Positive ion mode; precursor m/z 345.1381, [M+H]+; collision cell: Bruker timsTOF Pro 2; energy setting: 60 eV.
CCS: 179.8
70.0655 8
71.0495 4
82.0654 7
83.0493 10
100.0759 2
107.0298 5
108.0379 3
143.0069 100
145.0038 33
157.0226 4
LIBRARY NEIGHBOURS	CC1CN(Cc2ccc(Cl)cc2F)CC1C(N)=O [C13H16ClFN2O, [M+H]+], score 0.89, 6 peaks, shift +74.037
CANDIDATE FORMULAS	C16H22ClFN2O3 (+1.5 ppm), C12H23F3N4S2 (-2.3 ppm), C15H27Cl2FO3 (-3.8 ppm), C11H23Cl2FN6O (+4.0 ppm), C15H25N2O3PS (-4.4 ppm); 69 CHNOPSFCl formulas within 10 ppm
FORMULA	C16H22ClFN2O3
PRECURSOR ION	C16H23ClFN2O3+
FRAGMENTS	143.0069 C7H5ClF+, 83.0493 C5H7O+, 70.0655 C4H8N+
SMILES	Fc1cc(Cl)ccc1C(NC(=O)NCC1(O)CCOC1)C(C)C
